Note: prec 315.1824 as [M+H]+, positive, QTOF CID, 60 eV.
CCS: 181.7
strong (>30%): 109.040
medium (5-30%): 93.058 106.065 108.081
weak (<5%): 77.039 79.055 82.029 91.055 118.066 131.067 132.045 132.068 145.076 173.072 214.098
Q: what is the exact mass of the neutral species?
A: 314.1743
Q: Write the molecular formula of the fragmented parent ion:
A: C17H23N4O2+
Q: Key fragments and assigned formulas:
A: 109.040 C5H5N2O+; 108.081 C7H10N+; 106.065 C7H8N+; 91.055 C7H7+; 77.039 C6H5+
Q: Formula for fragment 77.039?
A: C6H5+
Q: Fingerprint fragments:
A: 77.039 = phenyl
Q: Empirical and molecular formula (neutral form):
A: C17H22N4O2
Q: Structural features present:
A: amide, benzene ring, pyrazole
Q: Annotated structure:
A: Cc1ccc(NC(=O)c2cn[nH]c2C)cc1C(=O)N(C)C(C)C
Q: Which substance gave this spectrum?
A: 5-methyl-N-{4-methyl-3-[methyl(propan-2-yl)carbamoyl]phenyl}-1H-pyrazole-4-carboxamide
